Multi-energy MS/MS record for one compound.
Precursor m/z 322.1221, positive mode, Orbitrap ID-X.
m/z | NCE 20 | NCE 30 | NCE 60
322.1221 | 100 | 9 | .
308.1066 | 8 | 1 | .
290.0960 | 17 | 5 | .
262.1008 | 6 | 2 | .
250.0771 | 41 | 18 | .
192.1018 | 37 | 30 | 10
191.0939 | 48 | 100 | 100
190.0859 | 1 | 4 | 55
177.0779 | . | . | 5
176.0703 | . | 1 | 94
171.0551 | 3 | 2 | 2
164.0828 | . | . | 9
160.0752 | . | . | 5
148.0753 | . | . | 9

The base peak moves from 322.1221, C15H20N3O3S+, at the lowest energy to 191.0939, C11H13NO2+, at the highest.
Precursor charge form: [M+H]+. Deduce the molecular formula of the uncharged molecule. C15H19N3O3S. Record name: 6,7-dimethoxy-2-[3-(methoxymethyl)-1,2,4-thiadiazol-5-yl]-1,2,3,4-tetrahydroisoquinoline. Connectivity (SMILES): COCc1nsc(N2CCc3cc(OC)c(OC)cc3C2)n1.
